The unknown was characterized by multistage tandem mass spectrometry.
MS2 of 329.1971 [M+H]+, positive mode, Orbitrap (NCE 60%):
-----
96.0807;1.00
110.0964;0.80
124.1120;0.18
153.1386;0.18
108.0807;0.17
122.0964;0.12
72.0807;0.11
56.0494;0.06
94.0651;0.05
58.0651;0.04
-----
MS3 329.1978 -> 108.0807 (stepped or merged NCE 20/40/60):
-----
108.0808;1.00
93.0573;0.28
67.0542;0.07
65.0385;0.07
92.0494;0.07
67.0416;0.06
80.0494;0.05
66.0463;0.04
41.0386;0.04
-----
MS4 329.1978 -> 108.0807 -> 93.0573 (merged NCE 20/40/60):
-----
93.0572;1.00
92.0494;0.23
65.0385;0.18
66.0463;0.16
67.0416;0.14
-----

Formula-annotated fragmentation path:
C18H25N4O2+ -(C11H15N3O2)-> C7H10N+ -(CH3)-> C6H7N+
Formula	C18H24N4O2
Name	2-{1-[3-(4-methoxyphenyl)-1,2,4-oxadiazol-5-yl]ethyl}-2,7-diazaspiro[4.4]nonane
Smiles	COc1ccc(-c2noc(C(C)N3CCC4(CCNC4)C3)n2)cc1
